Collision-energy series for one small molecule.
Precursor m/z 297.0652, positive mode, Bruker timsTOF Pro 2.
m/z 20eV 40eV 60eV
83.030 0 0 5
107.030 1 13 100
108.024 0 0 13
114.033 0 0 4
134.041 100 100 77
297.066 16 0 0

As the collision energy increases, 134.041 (C8H5FN+) gives way to 107.030 (C7H4F+) as the dominant ion.
Which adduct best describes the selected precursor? [M+H]+
Main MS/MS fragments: 134.041 C8H5FN+; 107.030 C7H4F+
Chemical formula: C14H8F4N2O
Name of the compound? 3-fluoro-4-{[2-oxo-5-(trifluoromethyl)-1,2-dihydropyridin-1-yl]methyl}benzonitrile
Deduced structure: N#Cc1ccc(Cn2cc(C(F)(F)F)ccc2=O)c(F)c1
